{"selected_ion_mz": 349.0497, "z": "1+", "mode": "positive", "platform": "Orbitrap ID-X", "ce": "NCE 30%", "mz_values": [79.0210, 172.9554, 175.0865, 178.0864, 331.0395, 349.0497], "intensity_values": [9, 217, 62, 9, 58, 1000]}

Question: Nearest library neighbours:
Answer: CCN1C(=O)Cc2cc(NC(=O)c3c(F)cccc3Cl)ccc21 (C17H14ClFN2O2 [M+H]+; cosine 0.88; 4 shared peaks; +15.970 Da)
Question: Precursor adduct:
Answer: [M+H]+
Question: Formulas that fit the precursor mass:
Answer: C11H8F4N6OS (+2.2 ppm), C17H14Cl2N2O2 (-2.3 ppm), C11H12N2O11 (-4.8 ppm), C12H17Cl2F3N2S (-5.0 ppm); 69 CHNOPSFCl formulas within 5 ppm
Question: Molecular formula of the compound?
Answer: C17H14Cl2N2O2
Question: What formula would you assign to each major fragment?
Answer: 331.0395 C17H13Cl2N2O+, 175.0865 C10H11N2O+, 172.9554 C7H3Cl2O+
Question: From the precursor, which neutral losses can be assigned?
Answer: H2O (water) to 331.0395
Question: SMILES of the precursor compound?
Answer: O=C(Nc1ccc(N2CCCC2=O)cc1)c1ccc(Cl)c(Cl)c1
